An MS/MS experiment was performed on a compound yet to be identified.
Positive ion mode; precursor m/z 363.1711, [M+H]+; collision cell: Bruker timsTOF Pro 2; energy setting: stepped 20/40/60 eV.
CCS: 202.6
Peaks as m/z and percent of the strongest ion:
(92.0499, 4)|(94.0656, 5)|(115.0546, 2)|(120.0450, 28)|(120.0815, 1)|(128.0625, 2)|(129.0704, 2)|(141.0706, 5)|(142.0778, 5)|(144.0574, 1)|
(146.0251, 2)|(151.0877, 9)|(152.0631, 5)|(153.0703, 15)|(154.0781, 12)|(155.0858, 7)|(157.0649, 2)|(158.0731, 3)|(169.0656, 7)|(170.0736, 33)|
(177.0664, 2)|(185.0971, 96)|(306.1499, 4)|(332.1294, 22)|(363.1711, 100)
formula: C22H22N2O3
smiles: CNC(=O)c1ccc(NC(=O)C(C)c2ccc3cc(OC)ccc3c2)cc1
